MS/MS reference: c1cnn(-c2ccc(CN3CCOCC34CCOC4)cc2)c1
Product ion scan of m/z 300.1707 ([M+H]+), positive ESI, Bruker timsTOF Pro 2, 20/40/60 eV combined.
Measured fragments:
# Mass | intensity | label
77.0395 | 27 | C6H5+
90.0469 | 32 | C7H6+
103.0548 | 63 | C8H7+
127.0548 | 37 | 
128.0620 | 88 | 
130.0657 | 110 | C9H8N+
157.0769 | 1000 | C10H9N2+
Collision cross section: 173.3
